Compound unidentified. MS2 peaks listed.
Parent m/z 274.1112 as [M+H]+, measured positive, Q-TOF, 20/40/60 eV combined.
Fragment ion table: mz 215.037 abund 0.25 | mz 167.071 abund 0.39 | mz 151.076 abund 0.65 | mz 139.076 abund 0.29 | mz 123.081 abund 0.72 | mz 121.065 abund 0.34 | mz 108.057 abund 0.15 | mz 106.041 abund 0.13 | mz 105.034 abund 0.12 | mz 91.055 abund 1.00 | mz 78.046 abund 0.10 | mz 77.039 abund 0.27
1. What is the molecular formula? C12H19NO4S
2. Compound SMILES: CCCNS(=O)(=O)c1cc(OC)c(C)cc1OC
3. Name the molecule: 2,5-dimethoxy-4-methyl-N-propylbenzene-1-sulfonamide
